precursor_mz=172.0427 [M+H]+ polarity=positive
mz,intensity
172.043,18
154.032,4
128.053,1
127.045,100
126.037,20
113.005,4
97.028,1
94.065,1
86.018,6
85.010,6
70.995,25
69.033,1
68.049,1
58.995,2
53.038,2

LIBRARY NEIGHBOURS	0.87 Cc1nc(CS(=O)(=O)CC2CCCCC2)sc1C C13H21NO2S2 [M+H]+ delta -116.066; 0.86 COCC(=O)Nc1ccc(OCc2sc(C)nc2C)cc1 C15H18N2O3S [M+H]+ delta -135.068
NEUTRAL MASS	171.0354
FORMULA	C7H9NO2S
SMILES	c1(CC(=O)O)sc(C)nc1C
INSTRUMENT	Orbitrap ID-X
COLLISION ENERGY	NCE 45
